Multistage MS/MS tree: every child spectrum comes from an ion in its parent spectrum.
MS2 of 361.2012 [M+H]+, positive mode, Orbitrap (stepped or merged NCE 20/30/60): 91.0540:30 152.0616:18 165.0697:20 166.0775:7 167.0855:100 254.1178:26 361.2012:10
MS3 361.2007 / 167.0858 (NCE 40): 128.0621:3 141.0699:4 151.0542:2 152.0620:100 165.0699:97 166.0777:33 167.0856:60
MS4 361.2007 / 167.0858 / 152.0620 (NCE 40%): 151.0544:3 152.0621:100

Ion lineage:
C22H25N4O+, minus C9H14N4O gives C13H11+, minus CH3 gives C12H8+
FORMULA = C22H24N4O
SMILES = O=C(NCCc1cnc[nH]1)C1CN(C(c2ccccc2)c2ccccc2)C1
